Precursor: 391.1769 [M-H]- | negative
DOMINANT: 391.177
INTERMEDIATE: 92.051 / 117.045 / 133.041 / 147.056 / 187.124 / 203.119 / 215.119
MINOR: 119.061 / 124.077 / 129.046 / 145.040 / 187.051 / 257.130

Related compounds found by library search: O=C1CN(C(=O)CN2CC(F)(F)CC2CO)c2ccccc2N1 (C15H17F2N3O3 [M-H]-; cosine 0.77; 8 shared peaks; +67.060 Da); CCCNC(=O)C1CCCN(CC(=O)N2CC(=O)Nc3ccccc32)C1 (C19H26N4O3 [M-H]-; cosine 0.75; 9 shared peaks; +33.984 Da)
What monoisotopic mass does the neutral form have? 392.1848
Possible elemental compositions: C22H24N4O3 (-1.7 ppm), C19H33FO3S2 (-3.4 ppm), C22H29FO3S (+5.2 ppm), C13H31Cl2FN6O2 (-7.1 ppm); 91 CHNOPSFCl formulas within 10 ppm
Based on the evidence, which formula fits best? C22H24N4O3
What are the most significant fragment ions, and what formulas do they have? 215.119 C13H15N2O-; 203.119 C12H15N2O-; 147.056 C8H7N2O-; 133.041 C7H5N2O-; 117.045 C7H5N2-
Key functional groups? amide, lactam, tertiary amine, benzene ring, piperidine
Structural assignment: O=C1CN(C(=O)CN2CCCC(C(=O)Nc3ccccc3)C2)c2ccccc2N1
MS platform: Bruker timsTOF Pro 2
Collision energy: 20/40/60 eV combined
Collision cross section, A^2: 199.3
